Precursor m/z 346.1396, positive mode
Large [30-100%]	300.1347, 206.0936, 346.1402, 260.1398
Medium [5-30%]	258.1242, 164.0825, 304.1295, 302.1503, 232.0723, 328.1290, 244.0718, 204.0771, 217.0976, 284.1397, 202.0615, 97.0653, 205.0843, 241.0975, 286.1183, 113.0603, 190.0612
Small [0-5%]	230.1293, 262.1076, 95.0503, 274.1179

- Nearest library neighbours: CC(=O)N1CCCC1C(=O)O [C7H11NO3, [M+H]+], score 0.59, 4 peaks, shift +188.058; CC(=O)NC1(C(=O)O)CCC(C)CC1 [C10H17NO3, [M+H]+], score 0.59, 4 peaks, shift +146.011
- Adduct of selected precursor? [M+H]+
- MolecularFormula: C17H19N3O5
- What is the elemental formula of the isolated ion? C17H20N3O5+
- Note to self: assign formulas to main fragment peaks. 304.1295 C15H18N3O4+; 302.1503 C16H20N3O3+; 300.1347 C16H18N3O3+; 260.1398 C14H18N3O2+; 258.1242 C14H16N3O2+; 232.0723 C11H10N3O3+; 206.0936 C10H12N3O2+; 164.0825 C8H10N3O+
- What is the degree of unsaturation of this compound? 10
- What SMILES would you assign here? Cc1nc(COc2ccc(NC(=O)C3(C(=O)O)CC3(C)C)cc2)no1
- Instrument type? Bruker timsTOF Pro 2
- Which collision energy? 20 eV
- Collision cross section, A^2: 189.9
